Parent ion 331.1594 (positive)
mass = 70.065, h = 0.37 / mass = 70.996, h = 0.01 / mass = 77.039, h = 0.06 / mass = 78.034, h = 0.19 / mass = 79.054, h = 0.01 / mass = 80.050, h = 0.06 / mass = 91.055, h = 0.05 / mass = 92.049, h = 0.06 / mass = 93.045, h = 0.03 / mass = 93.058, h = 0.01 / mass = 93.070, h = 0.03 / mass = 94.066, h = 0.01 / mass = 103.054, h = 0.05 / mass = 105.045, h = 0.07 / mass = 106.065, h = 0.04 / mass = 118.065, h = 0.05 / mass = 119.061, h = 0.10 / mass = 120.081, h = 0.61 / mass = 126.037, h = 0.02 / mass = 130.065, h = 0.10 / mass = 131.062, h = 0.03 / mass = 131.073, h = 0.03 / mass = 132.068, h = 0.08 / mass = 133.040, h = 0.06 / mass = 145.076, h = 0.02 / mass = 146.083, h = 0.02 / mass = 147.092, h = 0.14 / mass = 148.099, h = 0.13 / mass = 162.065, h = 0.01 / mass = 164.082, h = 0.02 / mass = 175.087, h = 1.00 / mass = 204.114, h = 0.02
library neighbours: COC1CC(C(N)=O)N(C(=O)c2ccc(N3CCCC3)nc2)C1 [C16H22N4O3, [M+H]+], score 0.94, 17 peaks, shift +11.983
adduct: [M+H]+
neutral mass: 330.1514
formula: C17H22N4OS
fragments: 175.087 C10H11N2O+; 148.099 C9H12N2+; 147.092 C9H11N2+; 78.034 C5H4N+; 70.065 C4H8N+
diagnostic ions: 70.065 = pyrrolinium (proline/pyrrolidine immonium)
rdbe: 9
smiles: N1(c2ccc(C(=O)N(C)Cc3csc(CC)n3)cn2)CCCC1
instrument: Bruker timsTOF Pro 2
collision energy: 60 eV
ccs: 184.6
